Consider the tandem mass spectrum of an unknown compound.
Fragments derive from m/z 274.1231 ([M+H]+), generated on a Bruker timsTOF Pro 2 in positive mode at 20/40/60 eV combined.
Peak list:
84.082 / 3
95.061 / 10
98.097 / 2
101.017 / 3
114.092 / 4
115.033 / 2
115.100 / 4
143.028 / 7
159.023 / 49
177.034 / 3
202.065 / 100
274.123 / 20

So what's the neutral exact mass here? 273.1147. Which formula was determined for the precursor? C11H20N3O3S+. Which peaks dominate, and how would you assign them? 202.065 C7H12N3O2S+; 159.023 C5H7N2O2S+; 95.061 C5H7N2+. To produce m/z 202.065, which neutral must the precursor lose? C4H8O. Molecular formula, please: C11H19N3O3S. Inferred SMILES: Cc1nc(S(=O)(=O)N2CCOCC2(C)C)cn1C.
